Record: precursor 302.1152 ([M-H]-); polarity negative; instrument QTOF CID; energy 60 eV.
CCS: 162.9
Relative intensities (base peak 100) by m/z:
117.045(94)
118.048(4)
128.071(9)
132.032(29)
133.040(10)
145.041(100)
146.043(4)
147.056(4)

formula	C15H17N3O4
groups	carboxylic acid; amide; benzene ring; piperidine; imidazole
name	1-[2-(2-oxo-2,3-dihydro-1H-1,3-benzodiazol-1-yl)acetyl]piperidine-3-carboxylic acid
smiles	O=C(O)C1CCCN(C(=O)Cn2c(=O)[nH]c3ccccc32)C1
